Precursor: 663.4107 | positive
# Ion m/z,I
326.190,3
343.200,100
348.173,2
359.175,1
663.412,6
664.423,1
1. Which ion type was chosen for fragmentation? [2M+Na]+
2. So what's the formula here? C18H28N2O3
3. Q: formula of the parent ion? C36H56N4NaO6+
4. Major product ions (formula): 343.200 C18H28N2NaO3+
5. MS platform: Bruker timsTOF Pro 2
6. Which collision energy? 20 eV
7. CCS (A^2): 255.3
